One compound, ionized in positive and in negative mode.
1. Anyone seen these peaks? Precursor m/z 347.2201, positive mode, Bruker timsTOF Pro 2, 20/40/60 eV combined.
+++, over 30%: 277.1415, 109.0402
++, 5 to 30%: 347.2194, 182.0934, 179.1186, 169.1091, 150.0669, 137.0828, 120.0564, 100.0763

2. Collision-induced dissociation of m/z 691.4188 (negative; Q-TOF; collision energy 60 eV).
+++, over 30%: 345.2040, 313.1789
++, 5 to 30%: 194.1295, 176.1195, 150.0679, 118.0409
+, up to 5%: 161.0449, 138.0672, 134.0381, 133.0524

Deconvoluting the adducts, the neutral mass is 346.2128 from 347.2201 as [M+H]+; 346.2130 from 691.4188 as [2M-H]-.
State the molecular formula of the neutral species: C17H26N6O2
Key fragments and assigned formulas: from the [M+H]+ precursor, 277.1415 C12H17N6O2+; 182.0934 C8H12N3O2+; 169.1091 C7H13N4O+; 137.0828 C6H9N4+; 109.0402 C5H5N2O+
Any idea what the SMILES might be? CCC(CC)n1nc(C)cc1C(=O)N1CC(OC)CC1c1ncn[nH]1
